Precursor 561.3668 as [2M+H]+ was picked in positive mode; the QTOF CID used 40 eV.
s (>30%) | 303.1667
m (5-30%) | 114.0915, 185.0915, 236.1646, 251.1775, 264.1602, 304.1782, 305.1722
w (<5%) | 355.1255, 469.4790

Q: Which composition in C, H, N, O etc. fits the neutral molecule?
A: C15H24N2O3
Q: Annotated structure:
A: COCC1(C(N)=O)CCCN1C(=O)CC1=CCCCC1
Q: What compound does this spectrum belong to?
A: 1-[2-(cyclohex-1-en-1-yl)acetyl]-2-(methoxymethyl)pyrrolidine-2-carboxamide
